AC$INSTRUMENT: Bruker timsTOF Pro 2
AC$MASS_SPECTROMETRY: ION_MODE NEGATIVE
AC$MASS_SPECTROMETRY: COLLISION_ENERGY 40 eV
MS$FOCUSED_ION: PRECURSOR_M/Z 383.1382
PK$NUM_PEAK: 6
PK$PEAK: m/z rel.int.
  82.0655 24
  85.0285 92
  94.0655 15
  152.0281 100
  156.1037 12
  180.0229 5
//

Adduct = [M+HCOO]-
Formula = C17H23ClN2O3
Smiles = Cc1ccc(Cl)cc1CNC(=O)N1CC(C)OC2(CCOC2)C1
Name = N-[(5-chloro-2-methylphenyl)methyl]-7-methyl-2,6-dioxa-9-azaspiro[4.5]decane-9-carboxamide
